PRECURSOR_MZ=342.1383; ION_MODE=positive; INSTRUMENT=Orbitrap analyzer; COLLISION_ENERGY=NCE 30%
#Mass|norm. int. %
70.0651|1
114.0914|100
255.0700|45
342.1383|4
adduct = [M+H]+
neutral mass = 341.1310
formula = C17H19N5OS
smiles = c1ccc(-c2cc(SCCN3CCOCC3)n3ncnc3n2)cc1
